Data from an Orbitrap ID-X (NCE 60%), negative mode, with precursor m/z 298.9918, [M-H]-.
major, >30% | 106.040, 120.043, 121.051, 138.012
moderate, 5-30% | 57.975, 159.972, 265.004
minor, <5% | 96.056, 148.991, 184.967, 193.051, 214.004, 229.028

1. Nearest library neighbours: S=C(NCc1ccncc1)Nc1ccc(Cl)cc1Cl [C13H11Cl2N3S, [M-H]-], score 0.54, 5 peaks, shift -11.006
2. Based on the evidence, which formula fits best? C11H10Cl2N4S
3. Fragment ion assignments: 265.004 C11H7Cl2N4-, 229.028 C11H6ClN4-, 184.967 C7H3Cl2N2-, 159.972 C6H4Cl2N-, 121.051 C5H5N4-, 120.043 C5H4N4-, 106.040 C5H4N3-, 57.975 CNS-
4. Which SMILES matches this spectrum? Cc1cc2n(n1)SC(Nc1cc(Cl)ccc1Cl)N2
